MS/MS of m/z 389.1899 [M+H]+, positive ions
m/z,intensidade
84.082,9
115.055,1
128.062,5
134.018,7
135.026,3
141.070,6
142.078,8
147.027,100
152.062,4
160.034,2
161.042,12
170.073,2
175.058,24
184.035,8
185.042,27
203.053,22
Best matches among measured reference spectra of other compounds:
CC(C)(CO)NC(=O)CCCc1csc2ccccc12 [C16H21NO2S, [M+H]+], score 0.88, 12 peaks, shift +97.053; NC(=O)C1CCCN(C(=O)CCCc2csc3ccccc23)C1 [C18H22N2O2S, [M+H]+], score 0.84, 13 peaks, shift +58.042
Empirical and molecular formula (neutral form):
C21H28N2O3S
Which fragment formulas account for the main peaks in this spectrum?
203.053 C12H11OS+; 185.042 C12H9S+; 175.058 C11H11S+; 161.042 C10H9S+; 147.027 C9H7S+
What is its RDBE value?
9
Annotation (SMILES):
CCN(CC(=O)O)C1CCN(C(=O)CCCc2csc3ccccc23)CC1
Instrument:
Bruker timsTOF Pro 2
CE:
60 eV
Collision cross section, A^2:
183.9
